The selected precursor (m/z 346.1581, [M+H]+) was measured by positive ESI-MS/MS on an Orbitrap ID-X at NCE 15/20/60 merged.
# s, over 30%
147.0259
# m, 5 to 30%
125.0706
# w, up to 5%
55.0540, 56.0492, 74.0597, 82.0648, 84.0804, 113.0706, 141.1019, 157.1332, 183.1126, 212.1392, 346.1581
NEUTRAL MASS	345.1511
CANDIDATE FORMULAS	C18H23N3O2S (-0.8 ppm), C13H26F2NO5P (-2.4 ppm), C13H26F3N3S2 (-3.5 ppm), C20H24ClNO2 (+3.7 ppm), C10H22ClF2N7O2 (+4.8 ppm); 28 CHNOPSFCl formulas within 5 ppm
FORMULA	C18H23N3O2S
PRECURSOR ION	C18H24N3O2S+
DIAGNOSTIC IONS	84.0804 = tetrahydropyridinium (piperidine type)
SMILES	CC(=O)N(C)C1CCN(C(=O)NCc2csc3ccccc23)CC1
